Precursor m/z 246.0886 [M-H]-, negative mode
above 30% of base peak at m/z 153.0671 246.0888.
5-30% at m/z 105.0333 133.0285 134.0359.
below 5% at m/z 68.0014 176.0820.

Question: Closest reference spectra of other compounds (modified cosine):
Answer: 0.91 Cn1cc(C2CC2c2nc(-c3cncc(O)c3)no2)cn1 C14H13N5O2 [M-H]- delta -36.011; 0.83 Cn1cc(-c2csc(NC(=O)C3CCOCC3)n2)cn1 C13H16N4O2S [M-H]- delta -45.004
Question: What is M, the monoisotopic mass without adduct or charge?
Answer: 247.0957
Question: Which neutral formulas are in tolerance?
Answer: C12H13N3O3 (+0.7 ppm), C9H17ClF3NO (+3.2 ppm), C6H15F2N3O5 (-8.5 ppm); 13 CHNOPSFCl formulas within 10 ppm
Question: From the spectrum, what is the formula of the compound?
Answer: C12H13N3O3
Question: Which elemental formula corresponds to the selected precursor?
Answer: C12H12N3O3-
Question: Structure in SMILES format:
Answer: Oc1cncc(-c2noc(C3CCCCO3)n2)c1
Question: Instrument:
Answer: Bruker timsTOF Pro 2
Question: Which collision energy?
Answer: 20/40/60 eV combined
Question: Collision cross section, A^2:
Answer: 159.2
